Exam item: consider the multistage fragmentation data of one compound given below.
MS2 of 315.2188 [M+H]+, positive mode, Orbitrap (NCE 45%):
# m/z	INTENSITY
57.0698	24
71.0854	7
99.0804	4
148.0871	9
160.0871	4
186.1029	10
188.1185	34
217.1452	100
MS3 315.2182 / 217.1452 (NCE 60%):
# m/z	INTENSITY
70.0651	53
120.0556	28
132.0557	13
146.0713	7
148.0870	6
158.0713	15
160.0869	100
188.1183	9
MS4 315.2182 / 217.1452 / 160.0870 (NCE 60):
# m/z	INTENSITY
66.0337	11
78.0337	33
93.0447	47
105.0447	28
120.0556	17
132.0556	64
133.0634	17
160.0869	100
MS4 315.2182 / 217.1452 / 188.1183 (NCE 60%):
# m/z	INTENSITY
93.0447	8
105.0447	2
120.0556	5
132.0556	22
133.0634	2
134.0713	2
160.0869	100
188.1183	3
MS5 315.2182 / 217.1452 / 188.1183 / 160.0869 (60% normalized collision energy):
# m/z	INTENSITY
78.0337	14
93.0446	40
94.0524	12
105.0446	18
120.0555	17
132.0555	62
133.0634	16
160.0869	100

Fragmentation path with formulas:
C18H27N4O+, minus C6H10O gives C12H17N4+, minus C3H7N gives C9H10N3+
C18H27N4O+, minus C6H10O gives C12H17N4+, minus CH3N gives C11H14N3+, minus C2H4 gives C9H10N3+
Write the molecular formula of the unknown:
C18H26N4O
Common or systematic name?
1-(3-{3-ETHYL-3H-IMIDAZO[4,5-B]PYRIDIN-2-YL}PYRROLIDIN-1-YL)-3,3-DIMETHYLBUTAN-1-ONE
Annotation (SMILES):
CCn1c(C2CCN(C(=O)CC(C)(C)C)C2)nc2cccnc21
